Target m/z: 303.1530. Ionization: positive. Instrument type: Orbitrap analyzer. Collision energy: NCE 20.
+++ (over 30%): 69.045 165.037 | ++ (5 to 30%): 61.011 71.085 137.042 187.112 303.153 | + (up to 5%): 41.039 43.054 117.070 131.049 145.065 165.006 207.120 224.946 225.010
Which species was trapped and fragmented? [M+H]+. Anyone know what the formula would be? C17H22N2OS. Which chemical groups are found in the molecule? thioether; benzene ring; imidazole. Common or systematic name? Neticonazole. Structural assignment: CCCCCOc1ccccc1C(=CSC)n1ccnc1.
